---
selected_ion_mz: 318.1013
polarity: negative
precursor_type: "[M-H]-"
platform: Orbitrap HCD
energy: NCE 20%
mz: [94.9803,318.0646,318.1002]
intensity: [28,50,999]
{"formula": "C13H21NO6S", "name": "DAOS", "smiles": "CCN(CC(O)CS(=O)(=O)O)c1cc(OC)cc(OC)c1"}
